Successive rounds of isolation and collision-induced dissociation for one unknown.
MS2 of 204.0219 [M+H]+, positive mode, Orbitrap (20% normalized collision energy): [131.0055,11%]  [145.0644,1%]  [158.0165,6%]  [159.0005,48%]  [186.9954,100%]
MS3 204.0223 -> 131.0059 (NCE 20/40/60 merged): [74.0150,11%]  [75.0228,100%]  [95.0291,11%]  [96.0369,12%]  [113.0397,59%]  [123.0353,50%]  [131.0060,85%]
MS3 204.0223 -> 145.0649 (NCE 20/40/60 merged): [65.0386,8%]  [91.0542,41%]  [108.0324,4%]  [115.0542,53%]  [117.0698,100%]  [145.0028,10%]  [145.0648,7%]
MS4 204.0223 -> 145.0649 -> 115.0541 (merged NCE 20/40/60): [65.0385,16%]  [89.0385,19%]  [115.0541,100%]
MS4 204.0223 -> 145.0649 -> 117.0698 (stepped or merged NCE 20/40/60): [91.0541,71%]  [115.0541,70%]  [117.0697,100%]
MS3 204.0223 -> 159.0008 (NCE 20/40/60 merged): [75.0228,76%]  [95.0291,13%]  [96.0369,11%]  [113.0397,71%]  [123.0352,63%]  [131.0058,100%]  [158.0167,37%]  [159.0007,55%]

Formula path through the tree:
C8H8ClFNO2+ -(C2H3NO2)-> C6H5ClF+
C8H8ClFNO2+ -(CH3NO)-> C7H5ClFO+
Formula: C8H7ClFNO2
Smiles: NC(C(=O)O)c1ccc(Cl)c(F)c1
